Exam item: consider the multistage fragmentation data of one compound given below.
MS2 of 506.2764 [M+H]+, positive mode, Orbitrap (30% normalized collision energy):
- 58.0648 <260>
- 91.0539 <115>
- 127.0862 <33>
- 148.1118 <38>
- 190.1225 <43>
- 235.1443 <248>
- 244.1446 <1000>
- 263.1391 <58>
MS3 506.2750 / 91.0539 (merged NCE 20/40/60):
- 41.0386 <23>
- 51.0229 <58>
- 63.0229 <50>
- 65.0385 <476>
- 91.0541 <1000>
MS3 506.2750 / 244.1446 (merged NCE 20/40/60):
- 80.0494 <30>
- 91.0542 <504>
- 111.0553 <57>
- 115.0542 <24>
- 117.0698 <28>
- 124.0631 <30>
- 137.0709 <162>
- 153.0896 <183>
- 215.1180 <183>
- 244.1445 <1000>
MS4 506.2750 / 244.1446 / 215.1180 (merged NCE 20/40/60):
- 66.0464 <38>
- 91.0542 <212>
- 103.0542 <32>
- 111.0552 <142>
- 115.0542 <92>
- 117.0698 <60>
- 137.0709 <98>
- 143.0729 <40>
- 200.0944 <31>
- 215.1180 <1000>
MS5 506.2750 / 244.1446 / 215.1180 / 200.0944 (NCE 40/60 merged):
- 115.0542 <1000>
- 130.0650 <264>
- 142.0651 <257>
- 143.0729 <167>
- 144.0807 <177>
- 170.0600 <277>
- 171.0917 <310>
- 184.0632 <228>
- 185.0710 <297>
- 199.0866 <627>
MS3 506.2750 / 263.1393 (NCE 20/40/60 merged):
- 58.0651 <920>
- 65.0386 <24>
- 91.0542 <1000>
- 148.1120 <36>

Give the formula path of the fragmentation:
C28H36N5O4+, minus C21H29N5O4 gives C7H7+
C28H36N5O4+, minus C14H18N2O3 gives C14H18N3O+, minus CH3N gives C13H15N2O+, minus CH3 gives C12H12N2O+
C28H36N5O4+, minus C14H17N3O gives C14H19N2O3+
Q: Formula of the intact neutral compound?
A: C28H35N5O4
Q: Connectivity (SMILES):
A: CN1N=C2CCN(C(=O)C(COCc3ccccc3)NC(=O)C(C)(C)N)CC2(Cc2ccccc2)C1=O
Q: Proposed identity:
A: Capromorelin
